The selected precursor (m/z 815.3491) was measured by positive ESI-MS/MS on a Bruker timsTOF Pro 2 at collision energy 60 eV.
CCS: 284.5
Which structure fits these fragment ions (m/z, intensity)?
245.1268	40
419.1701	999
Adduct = [2M+Na]+
Formula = C21H24N4O4
Smiles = Cc1ccc(C(=O)N2CCC(C)(CNC(=O)c3cc(-c4ccc(C)o4)n[nH]3)C2)o1
